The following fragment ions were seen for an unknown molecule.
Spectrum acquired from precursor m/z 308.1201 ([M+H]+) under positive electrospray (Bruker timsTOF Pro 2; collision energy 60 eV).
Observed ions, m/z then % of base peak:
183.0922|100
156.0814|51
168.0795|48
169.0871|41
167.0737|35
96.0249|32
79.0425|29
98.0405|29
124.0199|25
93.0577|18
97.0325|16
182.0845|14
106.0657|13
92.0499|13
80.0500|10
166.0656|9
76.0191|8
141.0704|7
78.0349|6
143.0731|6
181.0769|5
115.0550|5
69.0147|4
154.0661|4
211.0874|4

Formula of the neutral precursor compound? C18H14FN3O
What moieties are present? amide, benzene ring, pyridine, aryl fluoride
Annotation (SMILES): c1cnccc1Cc1ccc(NC(=O)c2ccncc2F)cc1
